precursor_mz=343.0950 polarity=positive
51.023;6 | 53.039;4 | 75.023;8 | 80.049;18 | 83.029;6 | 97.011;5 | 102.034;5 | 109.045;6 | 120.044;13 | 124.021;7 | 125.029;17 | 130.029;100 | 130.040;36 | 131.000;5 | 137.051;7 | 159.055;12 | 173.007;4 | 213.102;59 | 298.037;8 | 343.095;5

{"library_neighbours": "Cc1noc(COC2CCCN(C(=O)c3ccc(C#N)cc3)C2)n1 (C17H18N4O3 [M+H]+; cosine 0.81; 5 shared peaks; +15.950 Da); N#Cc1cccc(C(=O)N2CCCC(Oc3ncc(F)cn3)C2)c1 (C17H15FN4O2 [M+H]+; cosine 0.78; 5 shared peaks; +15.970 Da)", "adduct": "[M+H]+", "formula": "C17H15ClN4O2", "smiles": "N#Cc1cccc(C(=O)N2CCC(Oc3ncc(Cl)cn3)CC2)c1", "instrument": "Orbitrap ID-X, MSn scans merged into one pseudo-MS2", "collision_energy": "merged NCE 15/20/30/40/60"}
